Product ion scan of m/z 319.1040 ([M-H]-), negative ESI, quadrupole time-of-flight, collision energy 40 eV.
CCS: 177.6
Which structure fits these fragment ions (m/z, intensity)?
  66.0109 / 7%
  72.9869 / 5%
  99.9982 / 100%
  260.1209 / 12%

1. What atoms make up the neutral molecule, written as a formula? C15H17FN4OS
2. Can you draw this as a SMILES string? N(CC1(c2ccc(F)cc2)CCCC1)C(=O)Nc1nncs1
